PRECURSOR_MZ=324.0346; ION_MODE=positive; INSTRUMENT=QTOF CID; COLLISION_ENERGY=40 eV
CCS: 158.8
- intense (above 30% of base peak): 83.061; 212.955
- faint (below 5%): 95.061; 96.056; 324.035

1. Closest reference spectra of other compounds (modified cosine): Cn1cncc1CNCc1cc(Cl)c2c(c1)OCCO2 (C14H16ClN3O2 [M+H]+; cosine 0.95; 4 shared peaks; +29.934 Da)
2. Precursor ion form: [M+H]+
3. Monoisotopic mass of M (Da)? 323.0269
4. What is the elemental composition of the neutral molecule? C13H14BrN3O2
5. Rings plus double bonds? 8
6. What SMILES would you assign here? Cn1cncc1CNCc1cc(Br)c2c(c1)OCO2
